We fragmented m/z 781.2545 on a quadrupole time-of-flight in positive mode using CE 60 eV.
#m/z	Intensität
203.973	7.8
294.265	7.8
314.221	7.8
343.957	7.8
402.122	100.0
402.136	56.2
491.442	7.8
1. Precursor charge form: [2M+Na]+
2. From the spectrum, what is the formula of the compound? C16H21N5O4S
3. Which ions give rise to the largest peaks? 203.973 C7H3NNaO3S+
4. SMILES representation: CCOc1ccc(S(=O)(=O)NC2CCCN(c3ccnn3C)C2=O)cn1
